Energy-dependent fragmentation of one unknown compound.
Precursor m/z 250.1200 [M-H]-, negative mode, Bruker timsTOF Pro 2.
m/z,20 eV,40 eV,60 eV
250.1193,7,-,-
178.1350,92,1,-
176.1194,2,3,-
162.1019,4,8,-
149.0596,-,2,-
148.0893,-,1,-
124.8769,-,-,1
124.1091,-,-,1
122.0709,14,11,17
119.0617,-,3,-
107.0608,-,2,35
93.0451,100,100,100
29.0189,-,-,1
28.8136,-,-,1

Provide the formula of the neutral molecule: C12H17N3O3. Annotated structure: CCC(C)N(CC(=O)O)C(=O)c1ccnc(C)n1.
